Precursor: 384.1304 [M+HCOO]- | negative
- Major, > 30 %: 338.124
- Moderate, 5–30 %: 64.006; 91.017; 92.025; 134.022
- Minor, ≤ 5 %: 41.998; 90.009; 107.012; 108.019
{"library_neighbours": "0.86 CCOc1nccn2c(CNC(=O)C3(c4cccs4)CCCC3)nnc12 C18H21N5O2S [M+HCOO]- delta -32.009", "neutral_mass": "339.1331", "candidate_formulas": "C14H21ClF3N3O (-1.0 ppm), C17H25NO2S2 (-1.4 ppm), C17H17N5O3 (-2.8 ppm), C9H19ClFN9O2 (-3.6 ppm), C10H22F4N3O3P (-3.8 ppm); 24 CHNOPSFCl formulas within 5 ppm", "formula": "C17H17N5O3", "fragments": "338.124 C17H16N5O3-", "smiles": "c1cc(C(C)=O)ccc1C(=O)NCc1nnc2c(OCC)nccn12", "instrument": "Orbitrap ID-X", "collision_energy": "merged NCE 15/20/60"}
